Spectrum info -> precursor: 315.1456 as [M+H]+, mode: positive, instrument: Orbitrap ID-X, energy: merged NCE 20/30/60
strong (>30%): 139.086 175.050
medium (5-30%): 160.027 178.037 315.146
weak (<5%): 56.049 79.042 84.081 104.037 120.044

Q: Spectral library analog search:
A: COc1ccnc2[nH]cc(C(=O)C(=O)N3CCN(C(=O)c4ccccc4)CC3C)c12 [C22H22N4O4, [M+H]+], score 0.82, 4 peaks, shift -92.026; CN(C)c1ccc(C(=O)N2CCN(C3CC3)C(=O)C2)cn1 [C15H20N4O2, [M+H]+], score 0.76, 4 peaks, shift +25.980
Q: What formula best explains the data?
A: C16H18N4O3
Q: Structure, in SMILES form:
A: c1(OC)cccn2ncc(C(=O)N3CCN(C4CC4)C(=O)C3)c12
